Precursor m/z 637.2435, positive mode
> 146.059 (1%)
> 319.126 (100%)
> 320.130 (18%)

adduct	[2M+H]+
formula	C17H16F2N2O2
fragments	319.126 C17H17F2N2O2+
instrument	Bruker timsTOF Pro 2
collision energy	40 eV
ccs	225.5
